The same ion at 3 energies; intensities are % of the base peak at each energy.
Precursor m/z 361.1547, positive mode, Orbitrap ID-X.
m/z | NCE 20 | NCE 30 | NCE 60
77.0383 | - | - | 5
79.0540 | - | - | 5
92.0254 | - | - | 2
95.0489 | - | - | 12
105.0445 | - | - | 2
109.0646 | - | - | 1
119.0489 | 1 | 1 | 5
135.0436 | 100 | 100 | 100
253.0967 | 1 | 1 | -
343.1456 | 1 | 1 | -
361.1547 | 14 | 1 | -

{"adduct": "[M+H]+", "fragments": "135.0436 C8H7O2+, 95.0489 C6H7O+", "formula": "C22H20N2O3", "smiles": "COc1ccccc1C(=O)Nc1cccc(NC(=O)c2cccc(C)c2)c1"}
